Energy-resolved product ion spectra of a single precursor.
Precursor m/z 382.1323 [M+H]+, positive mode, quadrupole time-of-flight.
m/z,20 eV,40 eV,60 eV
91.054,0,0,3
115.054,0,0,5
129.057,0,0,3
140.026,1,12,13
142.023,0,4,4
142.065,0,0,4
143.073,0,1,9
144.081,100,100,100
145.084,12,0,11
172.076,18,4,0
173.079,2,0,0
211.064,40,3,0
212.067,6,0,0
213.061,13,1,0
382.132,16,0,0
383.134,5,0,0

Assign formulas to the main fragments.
211.064 C10H12ClN2O+, 172.076 C11H10NO+, 144.081 C10H10N+, 140.026 C7H7ClN+
Q: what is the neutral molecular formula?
C21H20ClN3O2
Compound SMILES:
Cc1ccc2c(CC(=O)NC3CCN(c4ccc(Cl)cc4)C3=O)c[nH]c2c1
What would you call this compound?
N-[1-(4-chlorophenyl)-2-oxopyrrolidin-3-yl]-2-(6-methyl-1H-indol-3-yl)acetamide
